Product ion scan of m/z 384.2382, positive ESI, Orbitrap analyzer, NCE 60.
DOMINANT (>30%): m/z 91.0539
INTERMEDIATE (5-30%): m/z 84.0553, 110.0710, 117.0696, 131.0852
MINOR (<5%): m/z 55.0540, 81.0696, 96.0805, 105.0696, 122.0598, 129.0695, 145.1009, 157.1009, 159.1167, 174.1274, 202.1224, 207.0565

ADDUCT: [M+H]+
CANDIDATE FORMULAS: C13H33N7O4S (-1.4 ppm), C21H29N5O2 (-3.1 ppm), C21H34FNO2S (+3.9 ppm); 18 CHNOPSFCl formulas within 5 ppm
FORMULA: C21H29N5O2
FRAGMENTS: 131.0852 C10H11+; 117.0696 C9H9+; 110.0710 C5H8N3+; 91.0539 C7H7+; 84.0553 C3H6N3+
SMILES: COC1CC(c2nncn2C)N(C(=O)N2CCC(Cc3ccccc3)CC2)C1
